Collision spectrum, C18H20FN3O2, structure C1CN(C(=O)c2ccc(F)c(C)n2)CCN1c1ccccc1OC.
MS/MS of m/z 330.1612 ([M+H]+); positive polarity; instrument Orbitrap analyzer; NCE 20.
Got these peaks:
330.161,100%; 181.077,93%; 287.119,26%; 207.093,20%;
150.091,11%; 312.151,7%
